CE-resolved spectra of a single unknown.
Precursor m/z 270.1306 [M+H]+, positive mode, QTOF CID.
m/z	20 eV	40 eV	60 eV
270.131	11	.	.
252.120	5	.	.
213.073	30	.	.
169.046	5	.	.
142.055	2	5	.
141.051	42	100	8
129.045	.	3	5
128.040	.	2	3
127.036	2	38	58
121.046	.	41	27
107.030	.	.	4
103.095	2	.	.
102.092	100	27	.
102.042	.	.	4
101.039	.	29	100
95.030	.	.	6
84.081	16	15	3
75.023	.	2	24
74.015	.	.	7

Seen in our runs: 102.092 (C5H12NO+) tops the low-energy scan, 101.039 (C8H5+) tops the high-energy scan.
1. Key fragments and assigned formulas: 213.073 C11H11F2O2+; 141.051 C8H7F2+; 127.036 C7H5F2+; 102.092 C5H12NO+; 101.039 C8H5+; 84.081 C5H10N+; 75.023 C6H3+
2. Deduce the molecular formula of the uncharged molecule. C14H17F2NO2
3. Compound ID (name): N-cyclopropyl-3-(2,6-difluorophenyl)-N-(2-hydroxyethyl)propanamide
4. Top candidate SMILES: O=C(CCc1c(F)cccc1F)N(CCO)C1CC1
